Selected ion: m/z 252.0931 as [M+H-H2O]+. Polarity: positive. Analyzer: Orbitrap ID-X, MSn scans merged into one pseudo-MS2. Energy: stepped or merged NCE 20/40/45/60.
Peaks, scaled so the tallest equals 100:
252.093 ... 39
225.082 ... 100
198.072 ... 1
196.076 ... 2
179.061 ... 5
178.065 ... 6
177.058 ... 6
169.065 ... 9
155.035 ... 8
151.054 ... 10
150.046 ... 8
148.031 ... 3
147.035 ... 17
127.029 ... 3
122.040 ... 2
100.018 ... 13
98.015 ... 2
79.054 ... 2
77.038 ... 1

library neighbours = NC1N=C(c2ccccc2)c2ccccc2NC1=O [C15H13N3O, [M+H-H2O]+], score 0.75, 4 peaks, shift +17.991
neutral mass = 269.0964
formula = C15H12FN3O
groups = lactam; primary amine; benzene ring; aryl fluoride
smiles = NC1N=C(c2ccccc2)c2cccc(F)c2NC1=O
